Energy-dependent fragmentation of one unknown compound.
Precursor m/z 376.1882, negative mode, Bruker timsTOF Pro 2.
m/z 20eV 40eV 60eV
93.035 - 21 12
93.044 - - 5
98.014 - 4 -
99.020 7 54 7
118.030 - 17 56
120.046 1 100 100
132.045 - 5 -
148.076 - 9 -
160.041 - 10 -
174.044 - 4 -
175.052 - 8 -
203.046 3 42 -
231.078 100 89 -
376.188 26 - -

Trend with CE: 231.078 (C12H11N2O3-) dominant early, 120.046 (C7H6NO-) dominant late.
Question: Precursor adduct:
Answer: [M-H]-
Question: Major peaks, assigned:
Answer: 231.078 C12H11N2O3-, 203.046 C10H7N2O3-, 160.041 C9H6NO2-, 120.046 C7H6NO-, 118.030 C7H4NO-, 99.020 C3H3N2O2-, 93.035 C6H5O-
Question: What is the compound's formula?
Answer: C19H27N3O5
Question: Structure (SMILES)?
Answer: CCOCC1CN(C(=O)NCC(=O)NC2CCOc3ccccc32)CCO1
